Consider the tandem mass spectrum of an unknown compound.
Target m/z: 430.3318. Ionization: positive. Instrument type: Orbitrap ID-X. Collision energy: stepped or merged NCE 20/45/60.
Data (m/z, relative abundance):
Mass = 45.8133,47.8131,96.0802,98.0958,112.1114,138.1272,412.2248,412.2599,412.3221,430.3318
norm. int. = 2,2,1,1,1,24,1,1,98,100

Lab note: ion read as [M+H]+, so M = 430.3318 - 1.0073 = 429.3245 Da.
Mass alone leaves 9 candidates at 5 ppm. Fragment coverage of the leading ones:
C27H43NO3 +0.5 ppm, 94%
C20H43N7OS -1.1 ppm, 94%
C24H44FNO4 -2.1 ppm, 94%
C22H44ClN5O +2.5 ppm, 94%
C21H44N5O2P +2.9 ppm, 94%
Tie-break: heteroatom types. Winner C27H43NO3 (+0.5 ppm, RDBE 7); runner-up C20H43N7OS needs more element kinds.
Can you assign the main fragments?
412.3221 C27H42NO2+, loss of water (H2O)
138.1272 C9H16N+, loss of C18H28O3
Answer: Yubeinine; C27H43NO3; CC1CCC2N(C1)CC1C3CC4C(CC(=O)C5CC(O)CCC54C)C3CCC1C2(C)O
